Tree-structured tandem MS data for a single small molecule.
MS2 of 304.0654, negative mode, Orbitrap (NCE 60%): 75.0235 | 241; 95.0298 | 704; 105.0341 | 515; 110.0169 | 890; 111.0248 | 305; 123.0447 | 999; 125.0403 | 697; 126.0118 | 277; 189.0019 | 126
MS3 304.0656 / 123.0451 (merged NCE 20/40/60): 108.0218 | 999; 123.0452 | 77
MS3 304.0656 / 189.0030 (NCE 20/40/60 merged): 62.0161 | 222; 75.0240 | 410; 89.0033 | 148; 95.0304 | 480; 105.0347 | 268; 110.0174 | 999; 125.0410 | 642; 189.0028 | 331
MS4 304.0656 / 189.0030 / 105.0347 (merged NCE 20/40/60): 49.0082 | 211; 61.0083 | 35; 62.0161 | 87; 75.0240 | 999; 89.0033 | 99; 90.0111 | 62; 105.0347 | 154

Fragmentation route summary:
C12H15FNO5S-, minus C5H9NO2 gives C7H6FO3S-, minus FHO2S gives C7H5O-
1. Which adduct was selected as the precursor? [M-H]-
2. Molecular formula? C12H16FNO5S
3. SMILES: CCCN(CC(=O)O)S(=O)(=O)c1ccc(OC)c(F)c1
4. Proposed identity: 2-(N-propyl-3-fluoro-4-methoxybenzenesulfonamido)acetic acid
